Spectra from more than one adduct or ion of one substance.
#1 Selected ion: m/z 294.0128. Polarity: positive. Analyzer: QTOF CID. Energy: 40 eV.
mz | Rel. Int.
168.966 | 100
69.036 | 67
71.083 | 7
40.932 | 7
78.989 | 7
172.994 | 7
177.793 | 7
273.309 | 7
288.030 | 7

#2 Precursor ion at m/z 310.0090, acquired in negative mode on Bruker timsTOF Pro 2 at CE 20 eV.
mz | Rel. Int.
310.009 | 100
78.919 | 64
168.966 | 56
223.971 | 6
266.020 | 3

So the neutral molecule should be 311.0161 from 294.0128 as [M+H-H2O]+; 311.0163 from 310.0090 as [M-H]-.
Assigned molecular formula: C13H14BrNO3. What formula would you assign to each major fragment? from the [M+H-H2O]+ precursor, 168.966 C7H6Br+. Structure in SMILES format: N(CC(=O)O)(Cc1cccc(Br)c1)C(=O)C1CC1.
